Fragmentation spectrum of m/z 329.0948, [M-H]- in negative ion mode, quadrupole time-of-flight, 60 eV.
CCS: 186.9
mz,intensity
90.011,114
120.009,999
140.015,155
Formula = C17H15FN2O4
Smiles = O=C(NCCc1ccc2c(c1)CCO2)c1ccc([N+](=O)[O-])cc1F
